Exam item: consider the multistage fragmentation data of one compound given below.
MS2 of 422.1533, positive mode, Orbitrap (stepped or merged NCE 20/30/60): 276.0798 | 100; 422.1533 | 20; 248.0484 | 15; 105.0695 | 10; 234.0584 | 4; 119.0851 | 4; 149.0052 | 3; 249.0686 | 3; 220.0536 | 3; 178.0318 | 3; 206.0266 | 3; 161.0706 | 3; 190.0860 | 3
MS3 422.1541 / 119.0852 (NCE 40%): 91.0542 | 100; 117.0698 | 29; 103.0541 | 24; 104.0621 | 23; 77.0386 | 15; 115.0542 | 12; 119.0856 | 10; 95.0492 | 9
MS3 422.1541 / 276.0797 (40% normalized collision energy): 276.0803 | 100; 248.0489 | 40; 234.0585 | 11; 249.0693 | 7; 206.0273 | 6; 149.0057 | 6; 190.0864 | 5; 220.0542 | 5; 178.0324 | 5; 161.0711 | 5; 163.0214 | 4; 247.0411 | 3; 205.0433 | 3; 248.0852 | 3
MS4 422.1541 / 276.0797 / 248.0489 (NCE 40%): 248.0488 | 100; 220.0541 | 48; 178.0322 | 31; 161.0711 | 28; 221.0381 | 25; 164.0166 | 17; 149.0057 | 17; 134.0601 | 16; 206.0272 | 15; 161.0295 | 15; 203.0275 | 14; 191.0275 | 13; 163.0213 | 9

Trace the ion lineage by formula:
C23H24N3O3S+, minus C14H13N3O3S gives C9H11+
C23H24N3O3S+, minus C10H10O gives C13H14N3O2S+, minus C2H4 gives C11H10N3O2S+
adduct: [M+H]+
formula: C23H23N3O3S
class: Organoheterocyclic compounds > Benzoxazines > Benzoxazinones
smiles: CCN1C(=O)COc2ccc(-c3csc(NC(=O)CCc4ccc(C)cc4)n3)cc21
